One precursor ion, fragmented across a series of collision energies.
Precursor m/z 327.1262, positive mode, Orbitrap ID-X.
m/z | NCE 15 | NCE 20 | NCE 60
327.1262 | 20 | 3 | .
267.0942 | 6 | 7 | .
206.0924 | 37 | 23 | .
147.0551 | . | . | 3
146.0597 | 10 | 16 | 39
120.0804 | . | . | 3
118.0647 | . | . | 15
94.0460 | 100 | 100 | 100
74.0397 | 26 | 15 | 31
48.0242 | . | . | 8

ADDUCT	[M+H]+
FORMULA	C14H16F2N4O3
SMILES	O=C(Nc1ccc(C2CC(=O)NC(=O)N2)cc1)C(N)CC(F)F
